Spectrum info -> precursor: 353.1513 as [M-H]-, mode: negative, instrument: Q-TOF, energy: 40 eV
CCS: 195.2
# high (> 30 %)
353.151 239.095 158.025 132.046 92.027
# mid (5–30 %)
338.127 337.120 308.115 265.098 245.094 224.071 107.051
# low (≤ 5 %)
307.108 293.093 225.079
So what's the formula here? C20H22N2O4. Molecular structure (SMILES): COc1cccc(C(=O)Nc2ccc(CC(=O)N3CCOCC3)cc2)c1.
